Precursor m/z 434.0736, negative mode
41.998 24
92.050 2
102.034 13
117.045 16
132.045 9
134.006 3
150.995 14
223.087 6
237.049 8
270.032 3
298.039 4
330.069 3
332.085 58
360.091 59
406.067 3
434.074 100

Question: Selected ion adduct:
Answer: [M-H]-
Question: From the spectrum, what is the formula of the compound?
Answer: C23H18ClN3O2S
Question: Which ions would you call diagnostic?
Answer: 41.998 = cyanate
Question: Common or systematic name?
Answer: N'-(4-chlorobenzylidene)-4-(4-oxo-2-phenyl-1,3-thiazolidin-3-yl)benzohydrazide
Question: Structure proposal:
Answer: O=C(NN=Cc1ccc(Cl)cc1)c1ccc(N2C(=O)CSC2c2ccccc2)cc1
Question: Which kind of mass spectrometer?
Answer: Orbitrap ID-X
Question: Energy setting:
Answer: stepped or merged NCE 20/45/60
